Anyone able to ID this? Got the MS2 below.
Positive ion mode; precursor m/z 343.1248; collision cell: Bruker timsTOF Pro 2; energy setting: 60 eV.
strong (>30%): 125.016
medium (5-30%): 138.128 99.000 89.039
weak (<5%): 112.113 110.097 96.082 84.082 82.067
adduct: [M+H]+
neutral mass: 342.1169
precursor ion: C16H24ClN2O2S+
formula: C16H23ClN2O2S
rdbe: 6
groups: sulfone; secondary amine; tertiary amine; benzene ring; piperidine; aryl chloride
smiles: N(Cc1ccc(Cl)cc1)C1CS(=O)(=O)CC1N1CCCCC1
